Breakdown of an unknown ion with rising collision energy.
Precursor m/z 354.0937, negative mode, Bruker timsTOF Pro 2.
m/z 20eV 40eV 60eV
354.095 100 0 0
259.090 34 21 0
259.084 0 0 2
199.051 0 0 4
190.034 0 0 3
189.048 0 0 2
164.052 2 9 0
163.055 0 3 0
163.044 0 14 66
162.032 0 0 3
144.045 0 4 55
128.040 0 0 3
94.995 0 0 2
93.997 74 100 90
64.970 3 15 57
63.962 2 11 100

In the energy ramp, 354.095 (C15H17FN3O4S-) starts as the base peak and 63.962 (O2S-) ends as it.
Ion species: [M-H]-
Key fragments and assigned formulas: 93.997 CH4NO2S-, 64.970 HO2S-, 63.962 O2S-
Q: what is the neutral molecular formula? C15H18FN3O4S
Can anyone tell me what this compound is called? 1-(7-fluoro-2-oxo-1,2,3,4-tetrahydroquinoline-6-carbonyl)-N-methylpyrrolidine-3-sulfonamide
Annotated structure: CNS(=O)(=O)C1CCN(C(=O)c2cc3c(cc2F)NC(=O)CC3)C1
